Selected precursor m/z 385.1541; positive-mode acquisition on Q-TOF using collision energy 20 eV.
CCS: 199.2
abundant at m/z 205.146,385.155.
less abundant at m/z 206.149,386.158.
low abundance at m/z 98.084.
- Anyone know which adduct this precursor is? [M+H]+
- Anyone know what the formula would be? C19H21ClN6O
- Identify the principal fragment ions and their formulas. 205.146 C11H17N4+, 98.084 C5H10N2+
- Identify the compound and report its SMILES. Nc1cc(CN2CCN(Cc3nc(-c4ccc(Cl)cc4)no3)CC2)ccn1
